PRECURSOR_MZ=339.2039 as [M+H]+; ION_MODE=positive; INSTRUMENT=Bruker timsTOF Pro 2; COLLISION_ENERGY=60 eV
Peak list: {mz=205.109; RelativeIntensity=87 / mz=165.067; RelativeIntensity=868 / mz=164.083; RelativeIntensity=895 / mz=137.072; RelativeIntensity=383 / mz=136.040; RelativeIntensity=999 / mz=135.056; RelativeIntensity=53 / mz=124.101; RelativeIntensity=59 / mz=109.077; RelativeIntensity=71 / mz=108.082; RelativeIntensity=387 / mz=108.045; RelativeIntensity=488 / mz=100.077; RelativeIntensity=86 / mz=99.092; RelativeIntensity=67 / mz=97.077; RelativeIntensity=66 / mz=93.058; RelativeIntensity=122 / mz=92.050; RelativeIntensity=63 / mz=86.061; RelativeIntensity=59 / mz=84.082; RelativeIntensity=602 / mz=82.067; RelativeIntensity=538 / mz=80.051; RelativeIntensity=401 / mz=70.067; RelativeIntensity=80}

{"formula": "C16H26N4O4", "smiles": "COCC(O)CN1CCC(NC(=O)c2c(C)c(C)nn(C)c2=O)C1"}
